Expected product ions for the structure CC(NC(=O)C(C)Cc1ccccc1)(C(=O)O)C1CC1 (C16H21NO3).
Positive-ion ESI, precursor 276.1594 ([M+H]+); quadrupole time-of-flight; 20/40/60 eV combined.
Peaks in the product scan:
s (>30%): [91.055]
m (5-30%): [84.081 113.060 119.086 130.087 230.156 276.160]
CCS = 160.0
